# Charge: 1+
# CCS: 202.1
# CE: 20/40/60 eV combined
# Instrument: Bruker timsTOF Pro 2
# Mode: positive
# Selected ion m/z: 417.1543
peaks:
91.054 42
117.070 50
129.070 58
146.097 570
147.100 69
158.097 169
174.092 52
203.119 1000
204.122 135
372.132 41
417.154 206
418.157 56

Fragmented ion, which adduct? [M+H]+
Precursor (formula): C21H20F3N4O2+
Name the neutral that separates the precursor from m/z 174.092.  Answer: C10H8F3N3O
Formula: C21H19F3N4O2
Enter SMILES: NC(=O)C1(c2ccccc2)CCN(Cc2nc(-c3ccc(C(F)(F)F)cc3)no2)C1
